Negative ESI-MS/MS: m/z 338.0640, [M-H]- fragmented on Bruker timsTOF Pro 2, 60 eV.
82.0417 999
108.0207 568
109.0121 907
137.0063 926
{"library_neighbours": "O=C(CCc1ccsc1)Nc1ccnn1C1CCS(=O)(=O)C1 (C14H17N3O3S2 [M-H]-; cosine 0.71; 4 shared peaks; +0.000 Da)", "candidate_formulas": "C14H17N3O3S2 (+0.4 ppm), C11H15F2N3O5S (+3.6 ppm), C11H18ClF4NO2S (+8.8 ppm), C15H7F2N7O (+9.6 ppm); 91 CHNOPSFCl formulas within 10 ppm", "formula": "C14H17N3O3S2", "groups": "amide; sulfone; thiophene; pyrazole", "smiles": "c1(C)ccc(CC(=O)Nc2ccnn2C2CCS(=O)(=O)C2)s1", "name": "N-[1-(1,1-dioxo-1lambda6-thiolan-3-yl)-1H-pyrazol-5-yl]-2-(5-methylthiophen-2-yl)acetamide"}
